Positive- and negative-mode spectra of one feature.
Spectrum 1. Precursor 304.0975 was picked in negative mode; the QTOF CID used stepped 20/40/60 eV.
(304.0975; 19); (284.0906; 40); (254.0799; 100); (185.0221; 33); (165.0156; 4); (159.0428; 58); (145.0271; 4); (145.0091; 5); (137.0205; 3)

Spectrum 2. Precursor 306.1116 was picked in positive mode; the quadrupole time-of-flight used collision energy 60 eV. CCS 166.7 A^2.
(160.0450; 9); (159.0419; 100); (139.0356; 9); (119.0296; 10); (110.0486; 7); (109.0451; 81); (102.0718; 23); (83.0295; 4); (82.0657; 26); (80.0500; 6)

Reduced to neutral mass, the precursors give 305.1048 from 304.0975 as [M-H]-, 305.1043 from 306.1116 as [M+H]+.
FORMULA	C14H15F4NO2
FRAGMENTS	from the [M-H]- precursor, 284.0906 C14H13F3NO2-, 254.0799 C13H11F3NO-, 185.0221 C9H4F3O-, 159.0428 C8H6F3-, 145.0091 C9H2FO-
SMILES	O=C(Cc1ccc(C(F)(F)F)cc1)N1CC(F)CC1CO
